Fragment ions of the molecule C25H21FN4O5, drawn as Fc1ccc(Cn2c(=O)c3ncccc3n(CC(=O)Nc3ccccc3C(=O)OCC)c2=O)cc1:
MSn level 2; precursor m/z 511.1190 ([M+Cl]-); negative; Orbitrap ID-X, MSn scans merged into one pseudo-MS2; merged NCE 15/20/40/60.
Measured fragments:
tall, > 30 %: 136.0396, 201.0172, 270.0674, 276.0645, 310.0624, 475.1423 [C25H20FN4O5-]
medium, 5–30 %: 41.9984 [CNO-], 92.0499 [C6H6N-], 133.0398, 234.0667, 385.1099, 429.1001 [C23H14FN4O4-]
